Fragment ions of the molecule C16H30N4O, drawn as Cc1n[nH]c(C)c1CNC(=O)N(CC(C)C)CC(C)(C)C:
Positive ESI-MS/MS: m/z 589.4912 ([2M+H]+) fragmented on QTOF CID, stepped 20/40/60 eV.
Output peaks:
strong (>30%): 295.250 [C16H31N4O+]
medium (5-30%): 97.077 [C5H9N2+] 109.076 [C6H9N2+] 152.083 [C7H10N3O+]
weak (<5%): 170.155 [C10H20NO+] 199.181 [C11H23N2O+]
